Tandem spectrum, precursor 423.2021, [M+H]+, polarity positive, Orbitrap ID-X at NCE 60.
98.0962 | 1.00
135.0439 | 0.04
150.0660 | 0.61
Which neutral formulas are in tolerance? C20H30ClF3N2O2 (+0.1 ppm), C23H26N4O4 (-1.4 ppm), C13H32FN4O8P (+1.5 ppm); 64 CHNOPSFCl formulas within 5 ppm. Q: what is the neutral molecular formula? C23H26N4O4. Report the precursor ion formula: C23H27N4O4+. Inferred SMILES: Cc1cn2nc(OCC3CCN(C(=O)CC4COc5ccccc5O4)CC3)ccc2n1.
